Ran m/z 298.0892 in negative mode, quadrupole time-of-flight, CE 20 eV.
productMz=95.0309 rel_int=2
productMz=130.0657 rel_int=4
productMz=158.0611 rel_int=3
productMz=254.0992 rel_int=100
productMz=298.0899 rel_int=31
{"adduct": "[M-H]-", "neutral_mass": "299.0958", "candidate_formulas": "C17H14FNO3 (+2.4 ppm), C12H15ClFN5O (+5.2 ppm), C11H16F3NO5 (-5.3 ppm), C10H19F2N3OS2 (+9.1 ppm); 40 CHNOPSFCl formulas within 10 ppm", "formula": "C17H14FNO3", "smiles": "O=C(O)c1cccc2c1CCN(C(=O)c1ccc(F)cc1)C2"}
